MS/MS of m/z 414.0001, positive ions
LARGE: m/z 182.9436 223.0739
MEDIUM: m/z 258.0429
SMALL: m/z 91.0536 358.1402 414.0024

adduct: [M+H]+
formula: C19H13BrClN3O
groups: ketone; nitrile; benzene ring; aryl chloride; aryl bromide
smiles: c1(Cl)ccc(-n2c(C)c(C#N)c(N)c2C(=O)c2ccc(Br)cc2)cc1
instrument: Orbitrap ID-X
collision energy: NCE 45
